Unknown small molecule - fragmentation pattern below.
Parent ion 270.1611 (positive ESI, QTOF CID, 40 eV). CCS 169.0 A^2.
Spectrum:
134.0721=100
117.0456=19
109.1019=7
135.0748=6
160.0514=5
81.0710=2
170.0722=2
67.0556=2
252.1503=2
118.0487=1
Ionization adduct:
[M+H]+
Exact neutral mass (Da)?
269.1528
Proposed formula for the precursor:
C16H20N3O+
What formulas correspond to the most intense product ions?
160.0514 C8H6N3O+, 134.0721 C7H8N3+, 117.0456 C7H5N2+, 109.1019 C8H13+
Propose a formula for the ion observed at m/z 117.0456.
C7H5N2+
Loss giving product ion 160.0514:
C8H14
Give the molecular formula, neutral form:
C16H19N3O
Unsaturation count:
9
Contained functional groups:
amide, pyridine
Structure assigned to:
(1R,7S)-N-{1H-pyrrolo[2,3-c]pyridin-7-yl}bicyclo[5.1.0]octane-4-carboxamide
Molecular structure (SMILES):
O=C(Nc1nccc2cc[nH]c12)C1CCC2CC2CC1
